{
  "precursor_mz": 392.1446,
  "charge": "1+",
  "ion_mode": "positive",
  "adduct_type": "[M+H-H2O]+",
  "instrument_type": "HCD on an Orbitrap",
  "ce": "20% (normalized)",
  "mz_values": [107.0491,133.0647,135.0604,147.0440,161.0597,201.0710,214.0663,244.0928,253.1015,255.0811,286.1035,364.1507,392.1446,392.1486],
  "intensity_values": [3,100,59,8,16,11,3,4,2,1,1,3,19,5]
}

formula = C24H21F2NO3
name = Ezetimibe
smiles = c1cc(O)ccc1C1C(CCC(O)c2ccc(F)cc2)C(=O)N1c1ccc(F)cc1
